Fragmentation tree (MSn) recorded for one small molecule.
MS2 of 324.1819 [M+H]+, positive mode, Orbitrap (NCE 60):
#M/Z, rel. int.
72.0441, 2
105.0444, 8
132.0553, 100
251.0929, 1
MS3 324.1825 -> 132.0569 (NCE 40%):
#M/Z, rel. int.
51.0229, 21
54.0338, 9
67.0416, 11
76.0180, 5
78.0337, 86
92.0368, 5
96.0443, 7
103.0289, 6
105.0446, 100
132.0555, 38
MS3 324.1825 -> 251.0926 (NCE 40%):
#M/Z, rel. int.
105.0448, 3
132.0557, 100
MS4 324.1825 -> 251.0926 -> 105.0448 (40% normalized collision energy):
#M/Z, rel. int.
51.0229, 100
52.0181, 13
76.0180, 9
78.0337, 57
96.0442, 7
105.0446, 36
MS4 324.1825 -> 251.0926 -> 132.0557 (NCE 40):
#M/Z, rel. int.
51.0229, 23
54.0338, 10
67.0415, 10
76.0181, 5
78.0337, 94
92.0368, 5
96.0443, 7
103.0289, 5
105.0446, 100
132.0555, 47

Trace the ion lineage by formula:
C18H22N5O+ -(C9H14N5)-> C9H8O+
C18H22N5O+ -(C4H11N)-> C14H11N4O+ -(C7H5NO)-> C7H6N3+
FORMULA: C18H21N5O
SMILES: CCN(CC)C(=O)c1ccc(NCc2cnc3ccnn3c2)cc1
